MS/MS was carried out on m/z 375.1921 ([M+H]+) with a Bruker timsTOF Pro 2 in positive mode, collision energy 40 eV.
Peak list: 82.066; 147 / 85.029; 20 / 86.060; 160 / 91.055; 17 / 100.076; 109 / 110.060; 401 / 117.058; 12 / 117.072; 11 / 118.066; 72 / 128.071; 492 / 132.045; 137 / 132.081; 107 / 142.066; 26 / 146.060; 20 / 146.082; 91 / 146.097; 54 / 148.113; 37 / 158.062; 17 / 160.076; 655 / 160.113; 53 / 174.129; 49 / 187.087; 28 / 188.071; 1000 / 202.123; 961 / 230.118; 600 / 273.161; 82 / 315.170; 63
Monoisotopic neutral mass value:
374.1842
What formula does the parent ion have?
C20H27N2O5+
Interpreted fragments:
230.118 C14H16NO2+, 202.123 C13H16NO+, 188.071 C11H10NO2+, 160.076 C10H10NO+, 128.071 C6H10NO2+
Peak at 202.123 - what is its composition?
C13H16NO+
The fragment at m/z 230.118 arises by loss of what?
C6H11NO3
Key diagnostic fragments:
100.076 = methylene-morpholinium
Which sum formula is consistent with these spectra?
C20H26N2O5
Index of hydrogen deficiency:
9
Substructures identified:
carboxylic acid, amide, lactam, benzene ring, morpholine
Output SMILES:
O=C(O)CC1CN(C(=O)C2CCN(c3ccc(C(C)C)cc3)C2=O)CCO1
